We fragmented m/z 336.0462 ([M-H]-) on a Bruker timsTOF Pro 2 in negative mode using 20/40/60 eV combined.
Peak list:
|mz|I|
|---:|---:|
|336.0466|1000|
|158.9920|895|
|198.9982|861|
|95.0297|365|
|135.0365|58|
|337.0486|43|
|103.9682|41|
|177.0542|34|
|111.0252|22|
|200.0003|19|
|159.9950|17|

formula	C14H12FN3O4S
precursor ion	C14H11FN3O4S-
fragments	158.9920 C6H4FO2S-; 95.0297 C6H4F-
smiles	Cc1cc(-c2nnc(NS(=O)(=O)c3ccc(F)cc3)o2)c(C)o1
